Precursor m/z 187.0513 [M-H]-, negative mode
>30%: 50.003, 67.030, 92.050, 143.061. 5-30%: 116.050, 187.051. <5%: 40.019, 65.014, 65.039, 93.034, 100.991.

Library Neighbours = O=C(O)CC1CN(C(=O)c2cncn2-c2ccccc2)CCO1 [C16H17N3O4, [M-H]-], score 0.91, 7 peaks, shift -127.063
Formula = C10H8N2O2
Fragments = 143.061 C9H7N2-; 93.034 C6H5O-; 67.030 C3H3N2-; 65.014 C3HN2-; 50.003 C3N-
Groups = carboxylic acid; benzene ring; imidazole
Name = 3-(1H-imidazol-1-yl)benzoic acid
Smiles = c1cn(-c2cccc(C(=O)O)c2)cn1
Instrument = Orbitrap ID-X, MSn scans merged into one pseudo-MS2
Collision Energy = NCE 20/30/40/60 merged
